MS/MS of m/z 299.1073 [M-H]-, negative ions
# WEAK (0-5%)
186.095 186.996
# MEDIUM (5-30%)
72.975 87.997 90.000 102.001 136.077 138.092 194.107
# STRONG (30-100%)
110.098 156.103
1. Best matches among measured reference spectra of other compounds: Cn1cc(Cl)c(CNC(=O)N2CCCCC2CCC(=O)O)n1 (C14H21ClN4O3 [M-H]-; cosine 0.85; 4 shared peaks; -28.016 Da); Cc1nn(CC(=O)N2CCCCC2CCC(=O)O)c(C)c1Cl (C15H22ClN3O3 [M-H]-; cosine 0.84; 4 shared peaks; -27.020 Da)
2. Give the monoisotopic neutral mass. 300.1144
3. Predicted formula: C13H20N2O4S
4. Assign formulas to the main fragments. 194.107 C10H14N2O2-, 156.103 C8H14NO2-, 138.092 C8H12NO-, 136.077 C8H10NO-, 110.098 C7H12N-, 102.001 C3H4NOS-, 90.000 C2H4NOS-, 72.975 C2HOS-
5. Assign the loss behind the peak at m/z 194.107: C3H5O2S
6. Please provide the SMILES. O=C(O)CCC1CCCCN1C(=O)CN1CSCC1=O
7. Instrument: Bruker timsTOF Pro 2
8. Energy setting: 60 eV
9. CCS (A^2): 181.5
